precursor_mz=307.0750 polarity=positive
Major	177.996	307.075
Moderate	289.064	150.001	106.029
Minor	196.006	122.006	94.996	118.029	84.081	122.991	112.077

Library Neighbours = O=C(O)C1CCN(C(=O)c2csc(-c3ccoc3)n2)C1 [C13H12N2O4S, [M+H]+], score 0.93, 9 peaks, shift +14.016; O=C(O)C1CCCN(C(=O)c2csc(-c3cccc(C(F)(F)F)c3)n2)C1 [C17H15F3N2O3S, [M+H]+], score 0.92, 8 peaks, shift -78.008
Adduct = [M+H]+
Formula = C14H14N2O4S
Name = 1-[2-(furan-3-yl)-1,3-thiazole-4-carbonyl]piperidine-3-carboxylic acid
Smiles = O=C(O)C1CCCN(C(=O)c2csc(-c3ccoc3)n2)C1
Instrument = Bruker timsTOF Pro 2
Collision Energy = 20/40/60 eV combined
Ccs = 163.8
